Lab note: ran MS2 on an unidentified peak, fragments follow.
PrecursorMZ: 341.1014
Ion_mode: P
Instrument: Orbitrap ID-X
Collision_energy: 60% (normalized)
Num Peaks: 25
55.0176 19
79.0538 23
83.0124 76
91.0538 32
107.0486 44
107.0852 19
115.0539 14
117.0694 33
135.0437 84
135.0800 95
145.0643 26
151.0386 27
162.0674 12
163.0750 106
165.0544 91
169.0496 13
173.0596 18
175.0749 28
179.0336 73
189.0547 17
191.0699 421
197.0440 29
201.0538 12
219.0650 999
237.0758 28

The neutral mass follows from [M+H]+ as 341.1014 - 1.0073 = 340.0941 Da.
How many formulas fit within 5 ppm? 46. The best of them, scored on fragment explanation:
C14H17ClN4O4 +0.9 ppm, 100%
C13H17N4O5P +1.4 ppm, 100%
C19H16O6 -1.7 ppm, 100%
Parsimony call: C19H16O6 (-1.7 ppm, RDBE 12) beats C14H17ClN4O4, which covers the fragments equally but needs more heteroatom kinds.
Product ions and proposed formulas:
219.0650 C12H11O4+, loss of C7H6O2
191.0699 C11H11O3+, loss of C8H6O3
165.0544 C9H9O3+, loss of C10H8O3
163.0750 C10H11O2+, loss of C9H6O4
135.0437 C8H7O2+, loss of C11H10O4; methylenedioxybenzyl or methoxybenzoyl
107.0486 C7H7O+, loss of C12H10O5; hydroxybenzyl
91.0538 C7H7+, loss of C12H10O6; benzyl/tropylium
These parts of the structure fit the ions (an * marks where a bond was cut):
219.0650 *Cc1coc2c(C)c(O)c(C)c(O)c2c1=O
135.0437 *Cc1ccc2c(c1)OCO2
What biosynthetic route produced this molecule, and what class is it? Polyketides / Chromanes
Most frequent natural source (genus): Ophiopogon
Our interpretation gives Methylophiopogonone A (C19H16O6): Cc1c(O)c(C)c2occ(Cc3ccc4c(c3)OCO4)c(=O)c2c1O
